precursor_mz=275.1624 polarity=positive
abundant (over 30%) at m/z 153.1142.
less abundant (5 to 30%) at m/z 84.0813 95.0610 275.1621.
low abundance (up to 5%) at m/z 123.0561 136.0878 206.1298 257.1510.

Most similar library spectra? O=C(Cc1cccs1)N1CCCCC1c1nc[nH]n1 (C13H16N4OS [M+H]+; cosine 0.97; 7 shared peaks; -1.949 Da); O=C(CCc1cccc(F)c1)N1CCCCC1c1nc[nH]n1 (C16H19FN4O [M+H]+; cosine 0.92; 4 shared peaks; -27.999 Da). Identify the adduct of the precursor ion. [M+H]+. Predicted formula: C13H18N6O. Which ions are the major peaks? 206.1298 C11H16N3O+; 153.1142 C7H13N4+; 95.0610 C5H7N2+; 84.0813 C5H10N+. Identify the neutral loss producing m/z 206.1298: C2H3N3. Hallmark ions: 84.0813 = tetrahydropyridinium (piperidine type). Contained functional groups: amide; piperidine; pyrazole. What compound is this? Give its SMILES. Cn1cc(CC(=O)N2CCCCC2c2nc[nH]n2)cn1. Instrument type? Bruker timsTOF Pro 2. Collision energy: 20 eV.
